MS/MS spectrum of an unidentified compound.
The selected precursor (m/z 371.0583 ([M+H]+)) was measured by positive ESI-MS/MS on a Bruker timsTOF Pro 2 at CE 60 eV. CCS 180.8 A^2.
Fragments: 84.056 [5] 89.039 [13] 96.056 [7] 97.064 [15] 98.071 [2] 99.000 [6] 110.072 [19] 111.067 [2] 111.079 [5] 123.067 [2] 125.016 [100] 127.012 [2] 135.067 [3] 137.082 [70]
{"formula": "C14H15ClN4O4S", "smiles": "Cc1nnc2n1CC(C(=O)O)N(S(=O)(=O)Cc1ccc(Cl)cc1)C2"}
